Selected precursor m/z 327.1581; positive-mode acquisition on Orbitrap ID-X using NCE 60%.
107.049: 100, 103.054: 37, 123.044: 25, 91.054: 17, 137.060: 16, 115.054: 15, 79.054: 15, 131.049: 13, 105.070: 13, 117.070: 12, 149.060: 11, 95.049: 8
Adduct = [M+H-H2O]+
Formula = C20H24O5
Rdbe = 9
